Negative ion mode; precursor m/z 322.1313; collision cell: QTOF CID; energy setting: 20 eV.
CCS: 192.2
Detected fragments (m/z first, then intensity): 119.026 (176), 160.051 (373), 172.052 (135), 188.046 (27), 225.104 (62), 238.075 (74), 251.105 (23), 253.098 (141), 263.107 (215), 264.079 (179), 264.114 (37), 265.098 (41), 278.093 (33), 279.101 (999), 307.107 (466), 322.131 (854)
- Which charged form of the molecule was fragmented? [M-H]-
- Exact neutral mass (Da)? 323.1382
- Precursor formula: C17H16N5O2-
- What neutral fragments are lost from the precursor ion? CH3 (a methyl radical) to 307.107
- Give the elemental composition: C17H17N5O2
- functional_groups: amide, methoxy, benzene ring
- Any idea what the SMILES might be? COc1ccc(NC(=O)c2cccc(C)c2)cc1-n1nnnc1C
- Name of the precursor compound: N-[4-methoxy-3-(5-methyl-1H-1,2,3,4-tetrazol-1-yl)phenyl]-3-methylbenzamide
